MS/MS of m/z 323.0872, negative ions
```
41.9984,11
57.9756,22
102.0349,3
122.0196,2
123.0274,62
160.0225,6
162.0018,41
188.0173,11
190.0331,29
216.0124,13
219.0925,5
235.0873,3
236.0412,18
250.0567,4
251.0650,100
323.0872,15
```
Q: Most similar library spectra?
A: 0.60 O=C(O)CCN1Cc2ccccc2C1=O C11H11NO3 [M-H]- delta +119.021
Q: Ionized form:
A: [M-H]-
Q: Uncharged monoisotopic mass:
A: 324.0932
Q: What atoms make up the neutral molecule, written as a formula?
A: C18H16N2O2S
Q: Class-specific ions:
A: 41.9984 = cyanate
Q: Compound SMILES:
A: c1cccc2c1C1(SCCC(=O)N1c1ccc(C)cc1)C(=O)N2
Q: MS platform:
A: Orbitrap ID-X, MSn scans merged into one pseudo-MS2
Q: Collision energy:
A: NCE 20/30/40/60 merged
